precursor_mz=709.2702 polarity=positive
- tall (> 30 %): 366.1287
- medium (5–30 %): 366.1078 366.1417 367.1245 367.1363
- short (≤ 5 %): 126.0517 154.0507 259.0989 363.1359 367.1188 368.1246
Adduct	[2M+Na]+
Formula	C17H20F3NO3
Precursor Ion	C34H40F6N2NaO6+
Groups	amide, methoxy, benzene ring, furan, trifluoromethyl
Smiles	c1c(C)c(C)cc2occ(CC(=O)NC(C)(COC)C(F)(F)F)c12
Name	2-(5,6-dimethyl-1-benzofuran-3-yl)-N-(1,1,1-trifluoro-3-methoxy-2-methylpropan-2-yl)acetamide
Instrument	Bruker timsTOF Pro 2
Collision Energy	60 eV
Ccs	249.6
